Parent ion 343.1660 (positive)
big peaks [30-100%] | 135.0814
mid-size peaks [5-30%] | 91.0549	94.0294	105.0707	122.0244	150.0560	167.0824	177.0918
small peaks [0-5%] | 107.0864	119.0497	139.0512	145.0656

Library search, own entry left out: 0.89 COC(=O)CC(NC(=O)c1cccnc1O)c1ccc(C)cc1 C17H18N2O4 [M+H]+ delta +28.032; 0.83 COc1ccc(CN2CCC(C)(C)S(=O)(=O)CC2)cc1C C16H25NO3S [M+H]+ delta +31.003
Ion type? [M+H]+
Formula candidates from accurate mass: C19H22N2O4 (+2.2 ppm), C10H27N6O3PS (-4.6 ppm), C18H25F2O2P (+7.9 ppm); 56 CHNOPSFCl formulas within 10 ppm
State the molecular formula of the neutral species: C19H22N2O4
Determine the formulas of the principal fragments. 150.0560 C8H8NO2+, 135.0814 C9H11O+, 122.0244 C6H4NO2+
Groups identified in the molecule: ester; amide; methoxy; benzene ring; pyridine
What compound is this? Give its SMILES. CCOc1ncccc1C(=O)NC(CC(=O)OC)c1ccc(C)cc1
Instrument: Bruker timsTOF Pro 2
Energy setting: 20/40/60 eV combined
CCS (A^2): 179.4
